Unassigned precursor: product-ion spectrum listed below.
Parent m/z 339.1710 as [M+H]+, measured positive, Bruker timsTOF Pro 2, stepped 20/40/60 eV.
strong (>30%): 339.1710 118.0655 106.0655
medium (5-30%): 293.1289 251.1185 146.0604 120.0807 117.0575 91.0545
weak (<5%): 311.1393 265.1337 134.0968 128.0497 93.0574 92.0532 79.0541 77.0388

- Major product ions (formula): 293.1289 C18H17N2O2+; 251.1185 C16H15N2O+; 146.0604 C9H8NO+; 120.0807 C8H10N+; 118.0655 C8H8N+; 117.0575 C8H7N+; 106.0655 C7H8N+; 91.0545 C7H7+
- Which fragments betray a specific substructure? 91.0545 = benzyl/tropylium, 77.0388 = phenyl
- Best-fit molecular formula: C20H22N2O3
- What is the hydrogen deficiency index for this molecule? 11
- Report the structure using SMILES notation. CCOC(=O)CCc1ccc(NC(=O)C2CC2c2cccnc2)cc1
